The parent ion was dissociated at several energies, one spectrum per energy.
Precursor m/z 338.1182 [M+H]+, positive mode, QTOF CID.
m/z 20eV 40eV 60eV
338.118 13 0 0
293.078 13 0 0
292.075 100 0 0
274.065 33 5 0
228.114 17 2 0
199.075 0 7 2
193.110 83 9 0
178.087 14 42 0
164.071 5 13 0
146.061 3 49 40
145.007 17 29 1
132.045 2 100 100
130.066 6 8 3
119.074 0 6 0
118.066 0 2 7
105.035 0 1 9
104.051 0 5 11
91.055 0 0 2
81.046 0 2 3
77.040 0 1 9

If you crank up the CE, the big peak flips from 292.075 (C13H14N3O3S+) to 132.045 (C8H6NO+).
Annotated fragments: 292.075 C13H14N3O3S+; 274.065 C13H12N3O2S+; 193.110 C11H15NO2+; 178.087 C10H12NO2+; 164.071 C9H10NO2+; 146.061 C9H8NO+; 145.007 C4H5N2O2S+; 132.045 C8H6NO+
Formula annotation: C15H19N3O4S
Assigned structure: CCOC(=O)c1ccccc1N(CC)S(=O)(=O)c1cn(C)cn1
